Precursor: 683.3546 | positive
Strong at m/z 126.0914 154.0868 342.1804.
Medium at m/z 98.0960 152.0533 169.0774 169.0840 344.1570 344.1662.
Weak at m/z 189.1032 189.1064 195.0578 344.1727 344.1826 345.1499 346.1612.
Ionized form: [2M+H]+. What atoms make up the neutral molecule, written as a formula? C19H23N3O3. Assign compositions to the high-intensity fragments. 342.1804 C19H24N3O3+, 169.0774 C11H9N2+, 154.0868 C8H12NO2+, 126.0914 C7H12NO+, 98.0960 C6H12N+. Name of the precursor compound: N-[4-(4,5-dimethyl-1,3-oxazol-2-yl)phenyl]-2-(2-oxoazepan-1-yl)acetamide. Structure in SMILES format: Cc1nc(-c2ccc(NC(=O)CN3CCCCCC3=O)cc2)oc1C. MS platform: Bruker timsTOF Pro 2. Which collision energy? 20/40/60 eV combined. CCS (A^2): 263.4.
